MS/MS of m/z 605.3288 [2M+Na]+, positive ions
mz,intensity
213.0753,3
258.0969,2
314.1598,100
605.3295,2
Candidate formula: C14H21N5O2. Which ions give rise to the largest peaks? 314.1598 C14H21N5NaO2+. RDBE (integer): 7. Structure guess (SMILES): CC1CN(C(=O)Nc2nn(C(C)(C)C)cc2C#N)CCO1. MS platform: Bruker timsTOF Pro 2. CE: stepped 20/40/60 eV. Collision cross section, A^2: 256.7.
